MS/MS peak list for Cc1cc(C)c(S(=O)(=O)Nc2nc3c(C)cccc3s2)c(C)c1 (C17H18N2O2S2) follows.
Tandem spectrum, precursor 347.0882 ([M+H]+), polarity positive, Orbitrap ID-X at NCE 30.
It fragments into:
119.0853 751 C9H11+
137.0959 511
147.0915 593
163.0323 151 C8H7N2S+
164.0401 999 C8H8N2S+
183.0473 73 C9H11O2S+
226.9943 71 C8H7N2O2S2+
347.0878 269 C17H19N2O2S2+
